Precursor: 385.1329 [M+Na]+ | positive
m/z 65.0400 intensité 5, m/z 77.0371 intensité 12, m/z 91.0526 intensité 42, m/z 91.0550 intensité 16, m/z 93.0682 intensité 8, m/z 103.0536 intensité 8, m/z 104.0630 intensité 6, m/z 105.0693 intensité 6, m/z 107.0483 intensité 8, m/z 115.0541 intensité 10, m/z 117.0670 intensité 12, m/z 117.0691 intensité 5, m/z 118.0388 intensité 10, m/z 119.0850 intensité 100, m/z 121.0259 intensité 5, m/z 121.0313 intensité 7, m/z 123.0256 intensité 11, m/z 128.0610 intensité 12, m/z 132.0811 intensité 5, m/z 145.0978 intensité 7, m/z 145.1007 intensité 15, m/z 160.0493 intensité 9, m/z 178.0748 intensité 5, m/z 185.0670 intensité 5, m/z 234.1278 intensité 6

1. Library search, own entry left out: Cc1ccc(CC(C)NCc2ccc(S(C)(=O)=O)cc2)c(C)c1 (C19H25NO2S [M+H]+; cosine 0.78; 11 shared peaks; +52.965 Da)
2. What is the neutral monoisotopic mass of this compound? 362.1442
3. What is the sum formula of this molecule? C19H20F2N2O3
4. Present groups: amide, benzene ring
5. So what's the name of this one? 2-{[2-(difluoromethoxy)phenyl]formamido}-N-[(4-ethylphenyl)methyl]acetamide
6. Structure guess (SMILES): CCc1ccc(CNC(=O)CNC(=O)c2ccccc2OC(F)F)cc1
7. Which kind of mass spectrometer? Bruker timsTOF Pro 2
8. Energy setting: 60 eV
9. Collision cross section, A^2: 178.0
